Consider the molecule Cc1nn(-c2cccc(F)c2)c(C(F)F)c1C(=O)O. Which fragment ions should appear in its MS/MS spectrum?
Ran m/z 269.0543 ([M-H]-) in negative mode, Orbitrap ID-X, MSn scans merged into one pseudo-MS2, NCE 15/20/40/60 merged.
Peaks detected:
**over 30%** 225.064 / 205.058 / 190.034 / 185.052 / 124.019 / 50.003
**5 to 30%** 269.054 / 178.047 / 165.045 / 164.031 / 158.041 / 144.025 / 138.035 / 111.036
**up to 5%** 159.036 / 137.039 / 131.043 / 74.003 / 73.008
